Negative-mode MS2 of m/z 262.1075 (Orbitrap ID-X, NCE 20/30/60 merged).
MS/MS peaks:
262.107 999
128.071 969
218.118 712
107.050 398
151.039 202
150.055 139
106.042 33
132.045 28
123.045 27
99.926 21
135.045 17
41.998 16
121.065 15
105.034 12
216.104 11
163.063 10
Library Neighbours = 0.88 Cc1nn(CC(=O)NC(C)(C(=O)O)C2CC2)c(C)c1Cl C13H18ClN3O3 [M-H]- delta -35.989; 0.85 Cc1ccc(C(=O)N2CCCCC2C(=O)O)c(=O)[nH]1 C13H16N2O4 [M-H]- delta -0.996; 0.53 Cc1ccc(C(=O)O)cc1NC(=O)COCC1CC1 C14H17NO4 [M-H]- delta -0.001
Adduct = [M-H]-
Formula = C14H17NO4
Fragments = 218.118 C13H16NO2-; 150.055 C8H8NO2-; 128.071 C6H10NO2-; 107.050 C7H7O-; 106.042 C7H6O-
Groups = carboxylic acid, amide, phenol, benzene ring, piperidine
Smiles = Cc1ccc(O)c(C(=O)N2CCC(C(=O)O)CC2)c1
